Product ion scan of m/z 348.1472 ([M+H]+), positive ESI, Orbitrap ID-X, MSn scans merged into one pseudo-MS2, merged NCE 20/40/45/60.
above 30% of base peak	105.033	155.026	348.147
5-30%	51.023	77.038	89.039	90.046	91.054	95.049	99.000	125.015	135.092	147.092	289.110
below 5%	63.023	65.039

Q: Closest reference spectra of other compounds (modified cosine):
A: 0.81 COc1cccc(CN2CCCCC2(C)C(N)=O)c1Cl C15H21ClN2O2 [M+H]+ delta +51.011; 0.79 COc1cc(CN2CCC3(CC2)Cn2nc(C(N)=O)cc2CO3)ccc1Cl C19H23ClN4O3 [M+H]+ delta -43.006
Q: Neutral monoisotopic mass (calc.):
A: 347.1401
Q: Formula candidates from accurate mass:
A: C18H22ClN3O2 (-0.4 ppm), C11H21F4N5OS (-1.1 ppm), C13H23Cl2N7 (+2.1 ppm), C10H19FN9O2P (+4.6 ppm); 29 CHNOPSFCl formulas within 5 ppm
Q: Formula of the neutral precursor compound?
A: C18H22ClN3O2
Q: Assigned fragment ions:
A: 155.026 C8H8ClO+, 125.015 C7H6Cl+, 105.033 C7H5O+
Q: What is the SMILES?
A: c12ncn(Cc3cccc(OC)c3Cl)c1CCNC21CCOCC1
